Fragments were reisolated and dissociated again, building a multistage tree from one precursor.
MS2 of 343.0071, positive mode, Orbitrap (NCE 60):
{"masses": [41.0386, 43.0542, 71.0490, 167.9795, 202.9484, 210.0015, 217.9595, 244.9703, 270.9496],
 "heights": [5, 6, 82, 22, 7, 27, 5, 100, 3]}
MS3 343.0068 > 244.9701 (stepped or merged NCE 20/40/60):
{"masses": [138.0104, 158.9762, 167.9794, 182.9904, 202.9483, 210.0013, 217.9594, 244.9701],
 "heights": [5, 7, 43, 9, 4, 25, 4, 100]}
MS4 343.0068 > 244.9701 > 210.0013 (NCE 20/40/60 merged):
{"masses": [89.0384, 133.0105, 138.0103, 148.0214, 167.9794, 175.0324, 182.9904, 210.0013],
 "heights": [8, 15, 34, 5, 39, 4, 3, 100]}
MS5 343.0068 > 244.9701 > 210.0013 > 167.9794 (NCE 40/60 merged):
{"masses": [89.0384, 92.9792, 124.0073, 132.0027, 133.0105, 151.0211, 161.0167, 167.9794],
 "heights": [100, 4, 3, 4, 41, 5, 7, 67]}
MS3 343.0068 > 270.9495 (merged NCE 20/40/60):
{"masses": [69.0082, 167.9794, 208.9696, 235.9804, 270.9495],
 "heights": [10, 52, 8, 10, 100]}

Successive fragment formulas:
C14H13Cl2N2O2S+ -(C5H6O2)-> C9H7Cl2N2S+ -(Cl)-> C9H7ClN2S+ -(CH2N2)-> C8H5ClS+
C14H13Cl2N2O2S+ -(C4H8O)-> C10H5Cl2N2OS+
Adduct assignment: [M+H]+. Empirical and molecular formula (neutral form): C14H12Cl2N2O2S. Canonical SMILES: O=C(Nc1nc(-c2ccc(Cl)cc2Cl)cs1)C1CCCO1.
